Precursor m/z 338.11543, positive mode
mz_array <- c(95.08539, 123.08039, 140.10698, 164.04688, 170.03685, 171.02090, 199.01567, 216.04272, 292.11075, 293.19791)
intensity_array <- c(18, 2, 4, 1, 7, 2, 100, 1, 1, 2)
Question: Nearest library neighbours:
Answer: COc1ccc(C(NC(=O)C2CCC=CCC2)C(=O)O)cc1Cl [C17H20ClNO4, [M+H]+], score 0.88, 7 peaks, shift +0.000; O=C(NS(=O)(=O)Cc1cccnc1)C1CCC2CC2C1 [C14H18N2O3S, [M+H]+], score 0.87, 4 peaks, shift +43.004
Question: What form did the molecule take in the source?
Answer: [M+H]+
Question: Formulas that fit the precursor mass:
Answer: C17H20ClNO4 (+0.2 ppm), C15H22ClF2NOS (+0.8 ppm), C18H16ClN5 (-3.8 ppm); 34 CHNOPSFCl formulas within 5 ppm
Question: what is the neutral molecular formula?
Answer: C17H20ClNO4
Question: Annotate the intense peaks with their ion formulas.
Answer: 199.01567 C9H8ClO3+, 170.03685 C8H9ClNO+, 95.08539 C7H11+
Question: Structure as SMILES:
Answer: COc1ccc(C(NC(=O)CC2=CCCCC2)C(=O)O)cc1Cl
Question: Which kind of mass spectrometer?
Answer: Orbitrap ID-X
Question: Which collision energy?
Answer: NCE 20%
